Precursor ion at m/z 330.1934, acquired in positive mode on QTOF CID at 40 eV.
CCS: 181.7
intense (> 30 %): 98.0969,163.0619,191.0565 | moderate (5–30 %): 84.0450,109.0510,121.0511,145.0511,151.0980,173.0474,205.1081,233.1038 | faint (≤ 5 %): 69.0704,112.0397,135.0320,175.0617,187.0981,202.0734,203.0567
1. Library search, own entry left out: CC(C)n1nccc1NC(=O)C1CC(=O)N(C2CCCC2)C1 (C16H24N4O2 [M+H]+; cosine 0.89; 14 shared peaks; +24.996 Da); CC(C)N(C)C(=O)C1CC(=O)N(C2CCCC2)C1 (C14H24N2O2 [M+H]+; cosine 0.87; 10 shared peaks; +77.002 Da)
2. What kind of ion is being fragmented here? [M+H]+
3. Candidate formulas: C16H28ClN3O2 (-2.7 ppm), C17H23N5O2 (+2.9 ppm), C12H24ClN9 (+5.5 ppm), C12H23F4N5O (+6.8 ppm), C10H28FN7S2 (+9.0 ppm); 25 CHNOPSFCl formulas within 10 ppm
4. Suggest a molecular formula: C17H23N5O2
5. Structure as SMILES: CC(C)n1cc(C#N)c(NC(=O)C2CC(=O)N(C3CCCC3)C2)n1
